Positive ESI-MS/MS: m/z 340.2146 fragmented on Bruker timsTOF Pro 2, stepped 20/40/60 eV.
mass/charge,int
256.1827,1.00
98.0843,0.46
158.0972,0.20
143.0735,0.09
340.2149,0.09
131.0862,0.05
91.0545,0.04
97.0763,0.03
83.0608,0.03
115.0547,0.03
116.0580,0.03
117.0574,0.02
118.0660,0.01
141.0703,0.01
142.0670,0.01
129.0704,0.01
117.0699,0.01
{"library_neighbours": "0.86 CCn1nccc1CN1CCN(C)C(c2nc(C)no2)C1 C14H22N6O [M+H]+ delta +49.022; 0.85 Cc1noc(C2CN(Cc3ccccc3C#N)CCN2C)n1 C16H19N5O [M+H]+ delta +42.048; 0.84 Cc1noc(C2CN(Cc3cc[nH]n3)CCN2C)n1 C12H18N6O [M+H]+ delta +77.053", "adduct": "[M+H]+", "neutral_mass": "339.2059", "formula": "C19H25N5O", "precursor_ion": "C19H26N5O+", "fragments": "256.1827 C16H22N3+, 158.0972 C11H12N+, 143.0735 C10H9N+, 131.0862 C10H11+, 98.0843 C5H10N2+", "smiles": "Cc1noc(C2CN(Cc3ccccc3C(C)(C)C#N)CCN2C)n1"}
